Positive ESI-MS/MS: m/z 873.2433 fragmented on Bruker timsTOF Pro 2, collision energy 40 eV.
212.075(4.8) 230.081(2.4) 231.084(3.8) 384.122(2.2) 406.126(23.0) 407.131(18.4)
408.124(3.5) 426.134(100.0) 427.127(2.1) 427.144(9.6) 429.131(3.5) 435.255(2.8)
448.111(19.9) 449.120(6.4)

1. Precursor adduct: [2M+Na]+
2. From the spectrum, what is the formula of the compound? C21H22F3NO3S
3. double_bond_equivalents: 10
4. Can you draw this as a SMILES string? CCS(=O)(=O)c1ccc(C(C)NC(=O)C2(c3ccc(C(F)(F)F)cc3)CC2)cc1
5. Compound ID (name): N-{1-[4-(ethanesulfonyl)phenyl]ethyl}-1-[4-(trifluoromethyl)phenyl]cyclopropane-1-carboxamide
